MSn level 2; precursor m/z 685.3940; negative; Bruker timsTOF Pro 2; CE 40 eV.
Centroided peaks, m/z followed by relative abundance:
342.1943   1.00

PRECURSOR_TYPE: [2M-H]-
What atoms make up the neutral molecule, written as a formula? C18H25N5O2
Formula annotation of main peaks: 342.1943 C18H24N5O2-
